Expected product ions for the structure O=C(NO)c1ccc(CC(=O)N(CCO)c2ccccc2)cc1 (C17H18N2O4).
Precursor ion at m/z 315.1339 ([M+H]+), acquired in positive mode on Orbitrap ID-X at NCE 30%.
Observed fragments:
118.0414 3 C8H6O+
118.0651 3 C8H8N+
120.0808 66 C8H10N+
132.0444 13 C8H6NO+
135.0805 2
138.0913 100 C8H12NO+
145.0286 7 C9H5O2+
150.0550 40 C8H8NO2+
222.0764 7 C11H12NO4+
